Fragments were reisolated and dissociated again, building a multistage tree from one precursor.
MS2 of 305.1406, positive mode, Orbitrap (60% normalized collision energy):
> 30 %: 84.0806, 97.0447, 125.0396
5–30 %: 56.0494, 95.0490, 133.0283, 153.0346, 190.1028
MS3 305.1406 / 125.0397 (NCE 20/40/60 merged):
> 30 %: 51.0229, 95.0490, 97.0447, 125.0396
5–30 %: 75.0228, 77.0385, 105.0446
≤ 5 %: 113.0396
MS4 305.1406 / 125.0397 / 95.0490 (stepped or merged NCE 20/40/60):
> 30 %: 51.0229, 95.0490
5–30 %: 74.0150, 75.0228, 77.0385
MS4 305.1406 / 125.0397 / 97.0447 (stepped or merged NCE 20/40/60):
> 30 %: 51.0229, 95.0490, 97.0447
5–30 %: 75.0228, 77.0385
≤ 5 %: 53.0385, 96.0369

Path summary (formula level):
C15H18FN4O2+, minus C8H12N4O gives C7H6FO+, minus CO gives C6H6F+
- Precursor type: [M+H]+
- Chemical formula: C15H17FN4O2
- In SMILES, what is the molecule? c1ncnn1C1CCCN(C(C(=O)O)c2ccccc2F)C1
- Proper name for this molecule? 2-(2-fluorophenyl)-2-[3-(1H-1,2,4-triazol-1-yl)piperidin-1-yl]acetic acid
